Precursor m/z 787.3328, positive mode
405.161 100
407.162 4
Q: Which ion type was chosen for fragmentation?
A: [2M+Na]+
Q: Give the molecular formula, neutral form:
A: C22H26N2O2S
Q: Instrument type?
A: Bruker timsTOF Pro 2
Q: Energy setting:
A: 40 eV
Q: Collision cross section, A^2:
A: 278.6
